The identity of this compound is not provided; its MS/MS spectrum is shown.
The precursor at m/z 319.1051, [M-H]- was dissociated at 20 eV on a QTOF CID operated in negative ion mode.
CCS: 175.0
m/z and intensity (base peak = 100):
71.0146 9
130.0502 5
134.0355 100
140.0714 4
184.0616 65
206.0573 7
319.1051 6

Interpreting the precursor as [M-H]- gives M = 319.1051 + 1.0073, i.e. 320.1124 Da.
10 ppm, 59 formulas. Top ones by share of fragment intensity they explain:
C14H16N4O5 +1.0 ppm, 100%
C12H18F2N4O2S +1.6 ppm, 100%
C12H21N2O6P -4.2 ppm, 100%
C13H21ClN2O5 -4.8 ppm, 100%
C12H13FN8O2 -6.8 ppm, 100%
Coverage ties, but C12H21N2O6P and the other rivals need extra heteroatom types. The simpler C14H16N4O5 is right (+1.0 ppm; RDBE 9).
Candidate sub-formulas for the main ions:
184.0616 C8H10NO4-, loss of C6H5N3O
140.0714 C7H10NO2-, loss of C7H5N3O3
134.0355 C6H4N3O-, loss of C8H11NO4
130.0502 C5H8NO3-, loss of C9H7N3O2
71.0146 C3H3O2-, loss of C11H12N4O3
Likely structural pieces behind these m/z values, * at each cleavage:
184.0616 *CCC(=O)N1CCOCC1C(=O)O
140.0714 *CCC(=O)N1CCOCC1*
134.0355 *n1nc2ccccn2c1=O
130.0502 *N1CCOCC1C(=O)O
Result: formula C14H16N4O5, SMILES O=C(O)C1COCCN1C(=O)CCn1nc2ccccn2c1=O
Stereoisomers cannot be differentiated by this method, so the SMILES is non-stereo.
